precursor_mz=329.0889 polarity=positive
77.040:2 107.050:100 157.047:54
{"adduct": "[M+H]+", "neutral_mass": "328.0806", "formula": "C13H14F2N4O2S", "precursor_ion": "C13H15F2N4O2S+", "groups": "amide; thioether; benzene ring", "smiles": "Cc1nnc(SCc2ccc(OC(F)F)cc2)n1CC(N)=O", "instrument": "Bruker timsTOF Pro 2", "collision_energy": "40 eV", "ccs": "167.9"}
